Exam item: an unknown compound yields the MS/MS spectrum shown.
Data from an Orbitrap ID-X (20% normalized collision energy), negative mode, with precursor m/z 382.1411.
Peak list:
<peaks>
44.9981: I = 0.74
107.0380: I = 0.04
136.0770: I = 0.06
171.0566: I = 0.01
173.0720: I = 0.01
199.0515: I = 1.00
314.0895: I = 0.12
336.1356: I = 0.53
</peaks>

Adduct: [M+HCOO]-
Fragments: 336.1356 C19H18N3O3-, 199.0515 C11H7N2O2-, 136.0770 C8H10NO-
Neutral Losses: CH2O2 (formic acid from the adduct) to 336.1356
Formula: C19H19N3O3
Rdbe: 12
Groups: urea, benzene ring, pyridine, furan
Smiles: CCOc1ccc(NC(=O)NCc2ccnc(-c3ccco3)c2)cc1
